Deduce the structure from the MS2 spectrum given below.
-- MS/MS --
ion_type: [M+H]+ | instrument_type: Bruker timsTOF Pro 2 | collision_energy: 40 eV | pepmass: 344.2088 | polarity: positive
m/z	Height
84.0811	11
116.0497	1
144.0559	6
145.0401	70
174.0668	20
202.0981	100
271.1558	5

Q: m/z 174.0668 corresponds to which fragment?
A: C9H8N3O+
Q: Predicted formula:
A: C18H25N5O2
Q: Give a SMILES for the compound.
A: CN(C)C(=O)C1CCCN1CCCNC(=O)c1n[nH]c2ccccc12
